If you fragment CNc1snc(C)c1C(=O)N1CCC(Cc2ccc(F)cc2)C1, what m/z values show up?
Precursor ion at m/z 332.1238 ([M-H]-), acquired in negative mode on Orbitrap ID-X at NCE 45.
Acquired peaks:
mz,intensity
41.998,52
98.006,34
109.045,23
111.056,26
127.033,100
170.039,31
184.054,24
332.123,44
